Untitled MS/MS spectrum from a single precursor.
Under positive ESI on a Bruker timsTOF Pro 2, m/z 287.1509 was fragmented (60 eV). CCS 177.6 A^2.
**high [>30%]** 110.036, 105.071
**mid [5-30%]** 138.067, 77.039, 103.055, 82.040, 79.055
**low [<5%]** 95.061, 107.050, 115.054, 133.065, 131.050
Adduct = [M+H]+
Neutral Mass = 286.1430
Precursor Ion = C15H19N4O2+
Fragments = 138.067 C6H8N3O+; 110.036 C4H4N3O+; 105.071 C8H9+
Diagnostic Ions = 77.039 = phenyl
Formula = C15H18N4O2
Rdbe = 9
Groups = urea; benzene ring; pyrazole
Smiles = n1cc(NC(=O)NC2COc3ccccc3C2)cn1CC
